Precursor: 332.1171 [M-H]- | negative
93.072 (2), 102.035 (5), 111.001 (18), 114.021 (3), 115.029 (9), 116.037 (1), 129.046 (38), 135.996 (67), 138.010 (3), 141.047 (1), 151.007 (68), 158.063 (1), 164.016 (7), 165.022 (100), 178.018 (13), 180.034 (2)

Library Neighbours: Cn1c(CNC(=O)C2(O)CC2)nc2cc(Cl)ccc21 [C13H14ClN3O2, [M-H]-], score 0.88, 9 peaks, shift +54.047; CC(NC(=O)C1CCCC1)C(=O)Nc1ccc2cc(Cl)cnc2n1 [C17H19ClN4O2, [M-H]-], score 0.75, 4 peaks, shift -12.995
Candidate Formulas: C17H20ClN3O2 (-0.1 ppm), C12H20ClF4N3O (+3.8 ppm), C10H25ClFN5S2 (+6.0 ppm), C11H22ClF2N3O4 (-6.9 ppm), C13H15F4N5O (+9.3 ppm); 57 CHNOPSFCl formulas within 10 ppm
Formula: C17H20ClN3O2
Fragments: 178.018 C8H5ClN3-; 165.022 C8H6ClN2-; 151.007 C7H4ClN2-; 135.996 C7H3ClN-; 129.046 C8H5N2-
Smiles: Cn1c(CNC(=O)C2CC23CCOCC3)nc2cc(Cl)ccc21
Instrument: Bruker timsTOF Pro 2
Collision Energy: 60 eV
Ccs: 183.4
